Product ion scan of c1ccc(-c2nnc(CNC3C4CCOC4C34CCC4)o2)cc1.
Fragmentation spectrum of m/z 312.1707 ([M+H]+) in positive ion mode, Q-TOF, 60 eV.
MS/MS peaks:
DOMINANT, above 30% of base peak: 77.039 [C6H5+], 79.054 [C6H7+], 81.070 [C6H9+], 84.081 [C5H10N+], 91.054 [C7H7+], 105.034 [C7H5O+], 147.056 [C8H7N2O+]
INTERMEDIATE, 5-30%: 67.054 [C5H7+]
CCS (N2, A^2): 182.5
